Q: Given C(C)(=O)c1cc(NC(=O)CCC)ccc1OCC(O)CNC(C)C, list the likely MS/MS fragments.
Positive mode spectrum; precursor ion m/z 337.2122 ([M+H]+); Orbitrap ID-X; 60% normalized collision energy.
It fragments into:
56.0492 [100] (C3H6N+) | 72.0803 [35] (C4H10N+) | 74.0596 [44] (C3H8NO+) | 98.0959 [8] (C6H12N+) | 110.0597 [9] | 116.1065 [26] (C6H14NO+) | 120.0803 [7] (C8H10N+) | 148.0753 [8] (C9H10NO+)
